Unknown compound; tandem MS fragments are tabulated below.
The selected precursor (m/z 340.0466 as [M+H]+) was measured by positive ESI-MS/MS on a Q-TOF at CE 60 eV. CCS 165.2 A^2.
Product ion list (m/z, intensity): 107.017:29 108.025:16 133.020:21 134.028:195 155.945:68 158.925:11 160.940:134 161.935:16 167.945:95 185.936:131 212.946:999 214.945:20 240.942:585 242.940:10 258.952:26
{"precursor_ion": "C14H16BrFN3O+", "formula": "C14H15BrFN3O", "rdbe": "8", "smiles": "CC1CCN(C(=O)c2nc3ccc(Br)cn3c2F)C1C"}
